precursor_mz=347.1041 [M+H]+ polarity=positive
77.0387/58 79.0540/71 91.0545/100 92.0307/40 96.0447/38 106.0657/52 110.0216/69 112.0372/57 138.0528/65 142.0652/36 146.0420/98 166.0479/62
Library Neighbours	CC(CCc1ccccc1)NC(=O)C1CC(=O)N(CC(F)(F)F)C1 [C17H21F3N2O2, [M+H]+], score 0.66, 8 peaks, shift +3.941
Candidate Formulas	C21H10N6 (+0.4 ppm), C15H17F3N2O2S (+1.6 ppm), C16H20ClFO5 (-4.4 ppm), C17H16ClFN4O (-8.2 ppm), C14H19FN2O5S (-8.8 ppm); 100 CHNOPSFCl formulas within 10 ppm
Formula	C15H17F3N2O2S
Fragments	110.0216 C3H3F3N+; 91.0545 C7H7+; 79.0540 C6H7+
Diagnostic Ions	91.0545 = benzyl/tropylium, 77.0387 = phenyl
Smiles	CSCc1cccc(NC(=O)C2CC(=O)N(CC(F)(F)F)C2)c1
Instrument	Bruker timsTOF Pro 2
Collision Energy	60 eV
Ccs	174.7
